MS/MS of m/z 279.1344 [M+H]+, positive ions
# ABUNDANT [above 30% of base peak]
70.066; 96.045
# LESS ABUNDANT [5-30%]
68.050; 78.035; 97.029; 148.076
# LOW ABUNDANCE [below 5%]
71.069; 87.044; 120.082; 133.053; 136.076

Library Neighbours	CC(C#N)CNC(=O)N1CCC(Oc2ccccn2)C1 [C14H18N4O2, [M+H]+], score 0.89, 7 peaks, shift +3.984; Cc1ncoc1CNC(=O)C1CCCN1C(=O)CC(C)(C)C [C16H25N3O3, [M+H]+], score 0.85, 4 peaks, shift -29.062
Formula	C14H18N2O4
Fragments	96.045 C5H6NO+; 78.035 C5H4N+; 70.066 C4H8N+
Groups	amide, alcohol, pyridine, pyrrolidine
Smiles	c1cccnc1OC1CCN(C(=O)C2(O)CCOC2)C1
Name	3-[3-(pyridin-2-yloxy)pyrrolidine-1-carbonyl]oxolan-3-ol
Instrument	Bruker timsTOF Pro 2
Collision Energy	40 eV
Ccs	159.1
